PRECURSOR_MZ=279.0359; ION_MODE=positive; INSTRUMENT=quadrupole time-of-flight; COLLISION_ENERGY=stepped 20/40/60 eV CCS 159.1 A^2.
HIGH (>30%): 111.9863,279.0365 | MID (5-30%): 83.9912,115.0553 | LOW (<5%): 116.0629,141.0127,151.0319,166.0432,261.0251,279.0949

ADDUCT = [M+H]+
FORMULA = C13H11ClN2OS
GROUPS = amide; benzene ring; thiazole; aryl chloride
SMILES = O=C(c1cscn1)N1CCc2ccc(Cl)cc2C1
